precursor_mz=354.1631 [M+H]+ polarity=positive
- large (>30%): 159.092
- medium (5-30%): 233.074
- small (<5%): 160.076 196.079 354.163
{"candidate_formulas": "C12H27N5O3S2 (+0.8 ppm), C20H23N3OS (-1.0 ppm), C22H24ClNO (+3.3 ppm); 27 CHNOPSFCl formulas within 5 ppm", "formula": "C20H23N3OS", "rdbe": "11", "smiles": "CCc1ccccc1NC(=O)CSC1=NC(C)(C)Nc2ccccc21", "instrument": "Orbitrap ID-X", "collision_energy": "30% (normalized)"}
